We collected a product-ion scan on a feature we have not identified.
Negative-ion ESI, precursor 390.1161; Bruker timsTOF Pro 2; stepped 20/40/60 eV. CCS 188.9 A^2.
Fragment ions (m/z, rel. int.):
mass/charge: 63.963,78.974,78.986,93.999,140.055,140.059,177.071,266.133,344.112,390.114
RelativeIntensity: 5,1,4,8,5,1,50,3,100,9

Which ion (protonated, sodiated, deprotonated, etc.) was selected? [M+HCOO]-
Q: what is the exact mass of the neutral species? 345.1181
Note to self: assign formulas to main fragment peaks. 344.112 C14H22N3O3S2-, 266.133 C13H20N3OS-, 140.055 C7H10NS-, 78.986 CH3O2S-, 63.963 O2S-
Which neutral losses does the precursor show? CH2O2 (formic acid from the adduct) to 344.112
What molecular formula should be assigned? C14H23N3O3S2
Annotated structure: CS(=O)(=O)N1CCCC(NC(=O)NC(C)c2ccc(C)s2)C1
